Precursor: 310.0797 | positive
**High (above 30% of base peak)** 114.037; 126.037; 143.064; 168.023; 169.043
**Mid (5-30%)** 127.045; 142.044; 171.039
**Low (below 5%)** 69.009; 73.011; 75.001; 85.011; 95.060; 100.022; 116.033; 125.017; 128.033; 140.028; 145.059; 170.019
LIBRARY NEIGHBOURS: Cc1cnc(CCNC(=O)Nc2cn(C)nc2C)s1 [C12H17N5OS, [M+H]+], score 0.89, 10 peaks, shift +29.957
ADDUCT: [M+H]+
FORMULA: C12H15N5OS2
FRAGMENTS: 169.043 C7H9N2OS+, 168.023 C6H6N3OS+, 143.064 C6H11N2S+, 126.037 C6H8NS+, 114.037 C5H8NS+
SMILES: Cc1nc(C)c(CNC(=O)Nc2nnc(C3CC3)s2)s1
INSTRUMENT: Bruker timsTOF Pro 2
COLLISION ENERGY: 40 eV
CCS: 176.6
